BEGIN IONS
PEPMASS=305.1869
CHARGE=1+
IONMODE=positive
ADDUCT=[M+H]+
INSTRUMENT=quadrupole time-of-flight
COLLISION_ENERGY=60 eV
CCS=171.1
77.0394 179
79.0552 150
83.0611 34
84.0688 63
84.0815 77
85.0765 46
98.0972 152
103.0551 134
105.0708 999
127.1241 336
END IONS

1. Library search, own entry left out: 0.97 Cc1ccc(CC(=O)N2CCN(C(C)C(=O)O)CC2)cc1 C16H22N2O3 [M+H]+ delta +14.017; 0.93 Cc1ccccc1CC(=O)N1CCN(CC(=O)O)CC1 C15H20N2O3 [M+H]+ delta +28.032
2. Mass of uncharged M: 304.1787
3. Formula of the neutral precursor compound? C17H24N2O3
4. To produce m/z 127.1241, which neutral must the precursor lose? C10H10O3
5. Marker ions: 77.0394 = phenyl
6. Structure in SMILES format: CCC(C(=O)O)N1CCN(C(=O)Cc2ccc(C)cc2)CC1
